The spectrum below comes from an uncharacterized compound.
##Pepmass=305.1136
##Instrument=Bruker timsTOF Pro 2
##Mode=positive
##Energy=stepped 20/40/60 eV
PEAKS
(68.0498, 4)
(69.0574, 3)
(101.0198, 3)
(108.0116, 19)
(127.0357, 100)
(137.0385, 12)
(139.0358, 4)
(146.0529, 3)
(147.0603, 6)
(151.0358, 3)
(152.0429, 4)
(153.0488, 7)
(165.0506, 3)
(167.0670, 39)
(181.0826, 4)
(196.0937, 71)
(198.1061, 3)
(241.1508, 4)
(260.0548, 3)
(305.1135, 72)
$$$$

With [M+H]+ as the ion type, we get M = 305.1136 - 1.0073 = 304.1063.
Accurate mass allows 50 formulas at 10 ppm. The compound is C13H18F2N2O2S (+2.0 ppm, 5 rings plus double bonds).
What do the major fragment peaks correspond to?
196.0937 C11H12F2N+, loss of C2H7NO2S
167.0670 C10H9F2+, loss of C3H10N2O2S
147.0603 C10H8F+, loss of C3H11FN2O2S
127.0357 C7H5F2+, loss of C6H14N2O2S
108.0116 C2H6NO2S+, loss of C11H13F2N
Fragment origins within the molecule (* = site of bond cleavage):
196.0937 *N1CCCC(c2cc(F)ccc2F)C1
127.0357 *C(*)c1cc(F)ccc1F
108.0116 *S(=O)(=O)N(C)C
So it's CN(C)S(=O)(=O)N1CCCC(c2cc(F)ccc2F)C1, which fits C13H18F2N2O2S.
